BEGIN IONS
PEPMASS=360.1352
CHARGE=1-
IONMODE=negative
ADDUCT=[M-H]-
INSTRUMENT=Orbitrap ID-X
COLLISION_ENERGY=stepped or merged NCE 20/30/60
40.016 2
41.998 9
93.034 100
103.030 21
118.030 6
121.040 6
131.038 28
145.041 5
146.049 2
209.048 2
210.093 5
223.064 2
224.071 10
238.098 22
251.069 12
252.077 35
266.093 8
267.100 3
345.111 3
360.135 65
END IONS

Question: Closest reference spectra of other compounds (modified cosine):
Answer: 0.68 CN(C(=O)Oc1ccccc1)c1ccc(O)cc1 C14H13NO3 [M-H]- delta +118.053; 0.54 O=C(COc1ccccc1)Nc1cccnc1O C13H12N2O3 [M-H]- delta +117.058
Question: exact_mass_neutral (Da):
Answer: 361.1426
Question: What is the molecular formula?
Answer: C21H19N3O3
Question: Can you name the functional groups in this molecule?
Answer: amide, methoxy, benzene ring, pyridine
Question: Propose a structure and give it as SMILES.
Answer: COc1ccc(C=NNC(=O)c2cccnc2)cc1COc1ccccc1
